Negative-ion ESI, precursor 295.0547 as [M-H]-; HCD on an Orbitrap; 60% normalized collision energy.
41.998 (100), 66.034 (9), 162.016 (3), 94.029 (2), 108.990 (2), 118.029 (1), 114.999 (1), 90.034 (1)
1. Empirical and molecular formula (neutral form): C10H11F3N2O5
2. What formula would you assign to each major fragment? 41.998 CNO-
3. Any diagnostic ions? 41.998 = cyanate
4. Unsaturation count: 5
5. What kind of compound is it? Nucleosides, nucleotides, and analogues > Pyrimidine nucleosides > Pyrimidine 2-deoxyribonucleosides
6. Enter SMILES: O=c1[nH]c(=O)n(C2CC(O)C(CO)O2)cc1C(F)(F)F
7. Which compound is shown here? Trifluridine
